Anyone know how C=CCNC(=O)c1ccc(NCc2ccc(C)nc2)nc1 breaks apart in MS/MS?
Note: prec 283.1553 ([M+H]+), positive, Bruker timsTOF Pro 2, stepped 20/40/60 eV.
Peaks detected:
over 30%: 106.066 [C7H8N+]	107.073 [C7H9N+]	226.098 [C13H12N3O+]	283.156 [C16H19N4O+]
5 to 30%: 77.039 [C6H5+]	79.054	92.050 [C6H6N+]	94.066 [C6H8N+]	121.040 [C6H5N2O+]
up to 5%: 78.034 [C5H4N+]	93.047 [C5H5N2+]	198.104 [C12H12N3+]
Ion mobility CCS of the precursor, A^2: 177.9
